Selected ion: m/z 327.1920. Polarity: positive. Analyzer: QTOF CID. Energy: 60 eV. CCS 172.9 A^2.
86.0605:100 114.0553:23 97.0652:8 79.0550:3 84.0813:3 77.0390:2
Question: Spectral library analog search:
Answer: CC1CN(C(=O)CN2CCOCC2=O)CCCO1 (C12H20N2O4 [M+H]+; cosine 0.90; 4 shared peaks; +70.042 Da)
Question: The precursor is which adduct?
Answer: [M+H]+
Question: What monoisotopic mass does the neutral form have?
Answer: 326.1842
Question: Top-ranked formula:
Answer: C16H26N2O5
Question: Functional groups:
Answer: amide, lactam, morpholine
Question: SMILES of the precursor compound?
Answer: CC1(C)CN(C(=O)CN2CCOCC2=O)CC2(CCCOC2)O1
Question: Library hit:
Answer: 4-(2-{2,2-dimethyl-1,8-dioxa-4-azaspiro[5.5]undecan-4-yl}-2-oxoethyl)morpholin-3-one
